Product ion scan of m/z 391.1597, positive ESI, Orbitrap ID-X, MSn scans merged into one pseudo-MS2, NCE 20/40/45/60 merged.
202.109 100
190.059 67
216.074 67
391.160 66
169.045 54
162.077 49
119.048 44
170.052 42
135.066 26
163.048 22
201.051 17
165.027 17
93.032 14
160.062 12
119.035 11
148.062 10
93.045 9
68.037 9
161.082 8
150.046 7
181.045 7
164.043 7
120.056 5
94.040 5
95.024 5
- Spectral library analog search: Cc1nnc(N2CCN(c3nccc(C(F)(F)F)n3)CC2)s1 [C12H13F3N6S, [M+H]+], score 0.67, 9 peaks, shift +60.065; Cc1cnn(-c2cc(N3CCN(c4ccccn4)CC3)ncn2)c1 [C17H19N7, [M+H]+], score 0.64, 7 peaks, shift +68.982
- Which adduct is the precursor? [M+H]+
- Formulas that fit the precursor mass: C12H31N4O4PS2 (0.0 ppm), C17H17F3N8 (-1.0 ppm), C11H25ClF2N8OS (-1.1 ppm), C18H27FO6S (+3.0 ppm); 57 CHNOPSFCl formulas within 5 ppm
- Provide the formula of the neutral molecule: C17H17F3N8
- Fragmentation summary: 216.074 C9H9F3N3+; 202.109 C10H12N5+; 190.059 C7H7F3N3+
- RDBE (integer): 12
- Tentative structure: FC(F)(F)c1ccnc(N2CCN(c3ncnc4c3ncn4C3CC3)CC2)n1
